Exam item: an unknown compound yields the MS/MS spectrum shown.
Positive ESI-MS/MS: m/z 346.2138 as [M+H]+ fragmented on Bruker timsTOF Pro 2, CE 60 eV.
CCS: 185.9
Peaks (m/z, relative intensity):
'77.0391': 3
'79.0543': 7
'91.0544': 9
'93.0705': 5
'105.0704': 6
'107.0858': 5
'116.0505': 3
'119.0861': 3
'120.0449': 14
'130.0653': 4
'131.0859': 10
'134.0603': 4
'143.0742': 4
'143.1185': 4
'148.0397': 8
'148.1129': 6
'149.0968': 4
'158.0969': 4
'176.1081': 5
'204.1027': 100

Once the [M+H]+ adduct is accounted for, M = 346.2138 - 1.0073 = 345.2065 Da.
With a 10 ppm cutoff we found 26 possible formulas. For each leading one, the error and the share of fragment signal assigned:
C12H27N9OS +1.7 ppm, 89%
C19H27N3O3 +3.7 ppm, 97%
C9H25F2N9O3 +4.9 ppm, 66%
C14H28ClN7O +6.2 ppm, 77%
C16H29ClFN5 -8.8 ppm, 81%
In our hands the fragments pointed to C19H27N3O3: +3.7 ppm, RDBE 8.
Fragment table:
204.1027 C12H14NO2+, loss of C7H14N2O
176.1081 C11H14NO+, loss of C8H14N2O2
158.0969 C11H12N+, loss of C8H16N2O3
148.1129 C10H14N+, loss of C9H14N2O3
148.0397 C8H6NO2+, loss of C11H22N2O
120.0449 C7H6NO+, loss of C12H22N2O2
93.0705 C7H9+, loss of C12H19N3O3
91.0544 C7H7+, loss of C12H21N3O3
79.0543 C6H7+, loss of C13H21N3O3
The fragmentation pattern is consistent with CCC1CCc2[nH]c(=O)c(C(=O)N3CC4OCCN(C)C4C3)cc2C1, formula C19H27N3O3.
